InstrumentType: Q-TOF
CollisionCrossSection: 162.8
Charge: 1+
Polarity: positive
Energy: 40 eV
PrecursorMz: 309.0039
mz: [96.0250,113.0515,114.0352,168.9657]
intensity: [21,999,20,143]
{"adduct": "[M+H]+", "neutral_mass": "307.9961", "formula": "C13H10BrFN2O", "smiles": "O=C(Cc1cccc(Br)c1)Nc1ccncc1F", "name": "2-(3-bromophenyl)-N-(3-fluoropyridin-4-yl)acetamide"}
